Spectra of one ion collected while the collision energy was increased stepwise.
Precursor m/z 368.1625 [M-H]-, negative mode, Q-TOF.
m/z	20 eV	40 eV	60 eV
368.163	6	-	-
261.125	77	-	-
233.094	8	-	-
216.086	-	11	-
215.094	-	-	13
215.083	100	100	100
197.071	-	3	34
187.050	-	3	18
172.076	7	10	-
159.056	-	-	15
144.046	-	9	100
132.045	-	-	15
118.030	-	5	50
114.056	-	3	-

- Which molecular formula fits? C20H23N3O4
- Putative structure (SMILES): O=C(c1ccccc1OCC)N1CCCC1C(=O)NCc1ccc(O)nc1
- Proposed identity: 1-(2-ethoxybenzoyl)-N-[(6-hydroxypyridin-3-yl)methyl]pyrrolidine-2-carboxamide
